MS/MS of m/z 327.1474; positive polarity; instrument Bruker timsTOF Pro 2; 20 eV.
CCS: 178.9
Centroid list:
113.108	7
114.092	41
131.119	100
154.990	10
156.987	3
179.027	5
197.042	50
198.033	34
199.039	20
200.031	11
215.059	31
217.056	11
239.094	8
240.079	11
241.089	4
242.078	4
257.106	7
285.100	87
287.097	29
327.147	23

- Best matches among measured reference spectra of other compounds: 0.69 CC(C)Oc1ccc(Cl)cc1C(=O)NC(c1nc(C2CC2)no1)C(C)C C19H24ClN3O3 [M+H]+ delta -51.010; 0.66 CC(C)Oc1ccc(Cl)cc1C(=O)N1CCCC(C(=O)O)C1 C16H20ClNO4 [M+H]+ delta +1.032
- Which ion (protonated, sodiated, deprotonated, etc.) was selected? [M+H]+
- Neutral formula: C16H23ClN2O3
- Product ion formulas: 285.100 C13H18ClN2O3+; 131.119 C6H15N2O+; 114.092 C6H12NO+
- SMILES: CC(C)Oc1ccc(Cl)cc1C(=O)NCCNC(=O)C(C)C
